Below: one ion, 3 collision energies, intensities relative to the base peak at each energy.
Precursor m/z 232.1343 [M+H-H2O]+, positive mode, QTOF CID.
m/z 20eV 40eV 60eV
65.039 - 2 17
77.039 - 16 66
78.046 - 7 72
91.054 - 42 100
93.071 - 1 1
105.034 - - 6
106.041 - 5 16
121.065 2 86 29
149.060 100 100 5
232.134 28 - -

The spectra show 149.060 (C9H9O2+) as the strongest signal at low energy, with 91.054 (C7H7+) taking its place at high energy.
{"formula": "C14H19NO3", "name": "N-{[1-(hydroxymethyl)cyclopropyl]methyl}-4-methoxy-2-methylbenzamide", "smiles": "COc1ccc(C(=O)NCC2(CO)CC2)c(C)c1"}
